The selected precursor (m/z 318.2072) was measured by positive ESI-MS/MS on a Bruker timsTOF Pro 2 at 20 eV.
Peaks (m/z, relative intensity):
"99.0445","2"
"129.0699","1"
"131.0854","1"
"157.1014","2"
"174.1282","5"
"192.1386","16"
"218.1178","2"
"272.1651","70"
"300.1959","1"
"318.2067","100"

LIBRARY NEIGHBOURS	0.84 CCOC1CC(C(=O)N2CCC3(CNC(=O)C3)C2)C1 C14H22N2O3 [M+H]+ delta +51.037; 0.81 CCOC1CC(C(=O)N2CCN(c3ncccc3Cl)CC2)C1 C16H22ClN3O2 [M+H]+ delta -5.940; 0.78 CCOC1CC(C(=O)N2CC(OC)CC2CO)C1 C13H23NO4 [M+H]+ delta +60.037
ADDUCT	[M+H]+
FORMULA	C19H27NO3
FRAGMENTS	272.1651 C17H22NO2+; 192.1386 C12H18NO+; 174.1282 C12H16N+
NAME	[(3R,4R)-1-(3-ethoxycyclobutanecarbonyl)-4-phenylpiperidin-3-yl]methanol
SMILES	N1(C(=O)C2CC(OCC)C2)CCC(c2ccccc2)C(CO)C1
